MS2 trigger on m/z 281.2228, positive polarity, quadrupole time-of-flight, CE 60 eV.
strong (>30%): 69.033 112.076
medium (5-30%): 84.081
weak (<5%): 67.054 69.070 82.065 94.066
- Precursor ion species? [M+H]+
- Give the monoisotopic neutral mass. 280.2151
- What's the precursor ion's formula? C16H29N2O2+
- Which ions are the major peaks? 112.076 C6H10NO+; 84.081 C5H10N+; 82.065 C5H8N+; 69.033 C4H5O+
- m/z 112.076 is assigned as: C6H10NO+
- What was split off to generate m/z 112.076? C10H19NO
- Give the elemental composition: C16H28N2O2
- DBE: 4
- What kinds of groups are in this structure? lactam, tertiary amine, morpholine
- Tentative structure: C1(C2CCCCC2)CN(CCN2CCCC2=O)CCO1
